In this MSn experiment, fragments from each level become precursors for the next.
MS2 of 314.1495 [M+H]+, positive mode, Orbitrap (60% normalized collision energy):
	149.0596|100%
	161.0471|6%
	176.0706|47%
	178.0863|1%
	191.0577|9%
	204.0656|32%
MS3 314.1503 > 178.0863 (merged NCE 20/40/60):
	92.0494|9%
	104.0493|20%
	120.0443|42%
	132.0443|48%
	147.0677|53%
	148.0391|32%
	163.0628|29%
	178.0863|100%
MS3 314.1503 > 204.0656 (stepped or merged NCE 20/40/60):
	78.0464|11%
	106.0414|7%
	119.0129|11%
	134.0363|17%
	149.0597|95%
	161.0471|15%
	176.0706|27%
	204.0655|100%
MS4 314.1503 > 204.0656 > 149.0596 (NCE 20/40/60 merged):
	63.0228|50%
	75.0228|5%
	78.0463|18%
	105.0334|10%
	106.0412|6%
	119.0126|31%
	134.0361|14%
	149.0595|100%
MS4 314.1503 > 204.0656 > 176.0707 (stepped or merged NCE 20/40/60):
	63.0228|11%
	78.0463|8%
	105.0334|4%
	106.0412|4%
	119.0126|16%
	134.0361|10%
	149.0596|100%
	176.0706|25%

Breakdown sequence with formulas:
C17H20N3O3+ -(C7H8N2O)-> C10H12NO2+
C17H20N3O3+ -(C6H10N2)-> C11H10NO3+ -(C2HNO)-> C9H9O2+
C17H20N3O3+ -(C6H10N2)-> C11H10NO3+ -(CO)-> C10H10NO2+
{"formula": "C17H19N3O3", "smiles": "N(CCn1cccc1)C(=O)c1cc2cc(OC)c(OC)cc2[nH]1"}
